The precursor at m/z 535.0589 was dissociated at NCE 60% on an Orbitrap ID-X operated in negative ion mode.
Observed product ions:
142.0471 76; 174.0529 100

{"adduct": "[M+Cl]-", "formula": "C21H20ClF3N4O3S", "smiles": "CS(=O)(=O)CCCn1c(Cn2c(=O)n(CC(F)(F)F)c3ccncc32)cc2cc(Cl)ccc21", "name": "Rilematovir"}
